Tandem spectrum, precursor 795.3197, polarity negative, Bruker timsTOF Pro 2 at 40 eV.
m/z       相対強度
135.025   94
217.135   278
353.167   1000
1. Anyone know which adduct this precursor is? [2M-H]-
2. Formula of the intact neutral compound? C22H23FN2O4
3. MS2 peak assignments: 353.167 C21H22FN2O2-; 217.135 C13H17N2O-; 135.025 C8H4FO-
4. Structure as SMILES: O=C(NC(C(=O)O)c1ccccc1)C1CCCN(C(=O)Cc2ccc(F)cc2)C1
